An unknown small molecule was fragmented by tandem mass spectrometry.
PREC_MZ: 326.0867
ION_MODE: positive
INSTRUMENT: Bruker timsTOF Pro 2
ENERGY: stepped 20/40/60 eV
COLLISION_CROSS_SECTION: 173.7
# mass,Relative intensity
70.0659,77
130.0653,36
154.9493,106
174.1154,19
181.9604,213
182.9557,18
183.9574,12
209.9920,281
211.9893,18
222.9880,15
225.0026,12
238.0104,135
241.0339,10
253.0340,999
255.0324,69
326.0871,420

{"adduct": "[M+H]+", "formula": "C14H20BrN3O", "groups": "amide; tertiary amine; aniline nitrogen; benzene ring; piperazine; aryl bromide", "smiles": "CNC(=O)CCN1CCN(c2cccc(Br)c2)CC1"}
